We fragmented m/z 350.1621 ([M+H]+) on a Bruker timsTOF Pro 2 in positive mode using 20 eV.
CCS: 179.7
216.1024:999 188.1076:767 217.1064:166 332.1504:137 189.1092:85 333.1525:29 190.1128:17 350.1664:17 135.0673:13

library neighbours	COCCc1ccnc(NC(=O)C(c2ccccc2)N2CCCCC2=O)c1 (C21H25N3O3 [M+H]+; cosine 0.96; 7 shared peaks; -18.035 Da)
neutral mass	349.1539
formula	C19H19N5O2
neutral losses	H2O (water) to 332.1504
groups	amide, lactam, benzene ring, pyrazole, pyrimidine
smiles	O=C(Nc1ccnc2ccnn12)C(c1ccccc1)N1CCCCC1=O
